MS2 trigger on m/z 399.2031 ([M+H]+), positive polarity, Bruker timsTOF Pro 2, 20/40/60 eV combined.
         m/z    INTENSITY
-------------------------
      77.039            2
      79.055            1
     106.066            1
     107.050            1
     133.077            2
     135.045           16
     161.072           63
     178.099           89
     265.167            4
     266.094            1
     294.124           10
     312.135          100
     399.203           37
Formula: C21H26N4O4
Smiles: Cc1cccc(C(=O)NCC2CCn3ncc(C(=O)N4CCOCC4)c3C2)c1O
